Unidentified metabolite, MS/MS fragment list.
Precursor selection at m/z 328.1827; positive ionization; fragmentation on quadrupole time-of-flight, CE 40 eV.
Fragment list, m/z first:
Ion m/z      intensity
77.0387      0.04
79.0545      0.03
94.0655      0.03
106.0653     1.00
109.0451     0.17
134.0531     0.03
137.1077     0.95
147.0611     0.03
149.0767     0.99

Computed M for [M+H]+: 328.1827 - 1.0073 = 327.1754
For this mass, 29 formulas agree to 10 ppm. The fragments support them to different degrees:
C16H23F2N3O2 -1.3 ppm, 100%
C19H22FN3O +2.2 ppm, 100%
C12H19F2N9 +7.0 ppm, 100%
C16H26FN3OS -8.1 ppm, 100%
In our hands C19H22FN3O and C12H19F2N9 covered the product ions equally; we went with C19H22FN3O (+2.2 ppm, RDBE 10).
What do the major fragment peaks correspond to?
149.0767 C10H10F+, loss of C9H13N3O
137.1077 C8H13N2+, loss of C11H10FNO
134.0531 C9H7F+, loss of C10H16N3O
109.0451 C7H6F+, loss of C12H17N3O; fluorobenzyl
106.0653 C7H8N+, loss of C12H15FN2O
94.0655 C6H8N+, loss of C13H15FN2O
77.0387 C6H5+, loss of C13H18FN3O; phenyl
The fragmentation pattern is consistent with Cc1ccc(CN(C)C(=O)NC2CCCc3cc(F)ccc32)nc1, formula C19H22FN3O.
